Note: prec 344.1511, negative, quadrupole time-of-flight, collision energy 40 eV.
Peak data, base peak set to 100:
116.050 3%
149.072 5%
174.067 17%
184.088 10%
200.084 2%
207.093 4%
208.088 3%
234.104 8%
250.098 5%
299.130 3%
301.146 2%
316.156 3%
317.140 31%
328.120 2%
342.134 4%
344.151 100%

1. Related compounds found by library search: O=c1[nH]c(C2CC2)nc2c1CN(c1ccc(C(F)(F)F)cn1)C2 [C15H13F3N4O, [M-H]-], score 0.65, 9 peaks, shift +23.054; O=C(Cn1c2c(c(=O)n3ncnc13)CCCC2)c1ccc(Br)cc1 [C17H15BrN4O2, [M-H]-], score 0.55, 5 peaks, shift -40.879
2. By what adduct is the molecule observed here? [M-H]-
3. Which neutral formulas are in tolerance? C10H25F2N7S2 (+0.8 ppm), C20H19N5O (-1.7 ppm), C19H23NO5 (+2.2 ppm); 50 CHNOPSFCl formulas within 10 ppm
4. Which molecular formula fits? C20H19N5O
5. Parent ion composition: C20H18N5O-
6. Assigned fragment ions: 317.140 C19H17N4O-; 316.156 C19H18N5-; 299.130 C19H15N4-; 184.088 C11H10N3-; 174.067 C9H8N3O-; 149.072 C8H9N2O-
7. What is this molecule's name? 6-(2-benzylpyrimidin-4-yl)-2-cyclopropyl-5H,6H,7H-pyrrolo[3,4-d]pyrimidin-4-ol
8. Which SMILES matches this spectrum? Oc1nc(C2CC2)nc2c1CN(c1ccnc(Cc3ccccc3)n1)C2
